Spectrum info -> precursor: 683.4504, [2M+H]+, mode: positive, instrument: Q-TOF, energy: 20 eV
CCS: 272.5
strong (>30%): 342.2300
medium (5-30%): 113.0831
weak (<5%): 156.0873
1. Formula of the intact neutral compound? C19H27N5O
2. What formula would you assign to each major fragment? 342.2300 C19H28N5O+, 156.0873 C5H10N5O+, 113.0831 C4H9N4+
3. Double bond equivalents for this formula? 9
4. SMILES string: Cn1cnc(CNC(=O)NC(CC2CCCCC2)c2ccccc2)n1
